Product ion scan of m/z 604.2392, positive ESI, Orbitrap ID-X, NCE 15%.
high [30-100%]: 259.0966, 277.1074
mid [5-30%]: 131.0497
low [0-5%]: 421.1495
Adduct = [M+NH4]+
Candidate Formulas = C30H34O12 (+0.6 ppm), C35H36ClO4P (+2.4 ppm), C17H36Cl2F3N10O3P (+2.6 ppm); 351 CHNOPSFCl formulas within 5 ppm
Formula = C30H34O12
Precursor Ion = C30H38NO12+
Fragments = 277.1074 C15H17O5+; 259.0966 C15H15O4+; 131.0497 C9H7O+
Rdbe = 14
Smiles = O(C(=O)C=Cc1ccccc1)C1OC(COC2OC(C)C(O)C(O)C2OC(=O)C=Cc2ccccc2)C(O)C(O)C1O
